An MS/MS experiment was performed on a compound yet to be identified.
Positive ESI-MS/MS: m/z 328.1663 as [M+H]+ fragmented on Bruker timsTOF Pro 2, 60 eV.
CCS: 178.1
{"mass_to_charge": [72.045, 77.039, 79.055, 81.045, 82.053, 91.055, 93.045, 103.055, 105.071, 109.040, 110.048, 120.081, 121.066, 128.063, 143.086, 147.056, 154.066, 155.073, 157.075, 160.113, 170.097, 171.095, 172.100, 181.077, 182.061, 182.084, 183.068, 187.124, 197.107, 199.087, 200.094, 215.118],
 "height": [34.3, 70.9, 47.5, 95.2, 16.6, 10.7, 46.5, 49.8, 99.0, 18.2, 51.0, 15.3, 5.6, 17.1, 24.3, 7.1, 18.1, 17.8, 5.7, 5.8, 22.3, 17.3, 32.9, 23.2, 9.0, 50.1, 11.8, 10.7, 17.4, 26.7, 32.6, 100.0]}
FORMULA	C18H21N3O3
NAME	N-[2-(2,3-dimethylphenoxy)pyridin-3-yl]-3-acetamidopropanamide
SMILES	N(CCC(=O)Nc1cccnc1Oc1cccc(C)c1C)C(C)=O
